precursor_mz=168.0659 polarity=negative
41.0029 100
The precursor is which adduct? [M-H]-
Candidate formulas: C6H13F2NS (-3.0 ppm), C8H11NO3 (-4.2 ppm)
Q: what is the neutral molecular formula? C8H11NO3
Molecular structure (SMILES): CCC(C)c1cc(C(=O)O)on1
Instrument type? Orbitrap ID-X
Energy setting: NCE 20%
